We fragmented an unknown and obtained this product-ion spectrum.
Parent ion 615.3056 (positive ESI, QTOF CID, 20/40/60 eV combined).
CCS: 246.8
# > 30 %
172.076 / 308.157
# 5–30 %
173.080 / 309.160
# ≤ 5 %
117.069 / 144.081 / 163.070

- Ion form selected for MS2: [2M+H]+
- Formula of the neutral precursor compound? C16H19F2N3O
- Molecular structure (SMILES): Cc1cc(C)c2cc(C(=O)N3CCNCC3C(F)F)[nH]c2c1
